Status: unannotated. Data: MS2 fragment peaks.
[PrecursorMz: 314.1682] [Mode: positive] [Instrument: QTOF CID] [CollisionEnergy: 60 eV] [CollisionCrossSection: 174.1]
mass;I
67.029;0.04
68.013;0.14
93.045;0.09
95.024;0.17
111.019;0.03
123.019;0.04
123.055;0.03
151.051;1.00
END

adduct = [M+H]+
neutral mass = 313.1602
formula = C15H21F2N3O2
rdbe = 6
smiles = O=C(NC(C(F)F)C1CCCCC1)c1cc2n(n1)CCCO2
name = N-(1-cyclohexyl-2,2-difluoroethyl)-5H,6H,7H-pyrazolo[3,2-b][1,3]oxazine-2-carboxamide
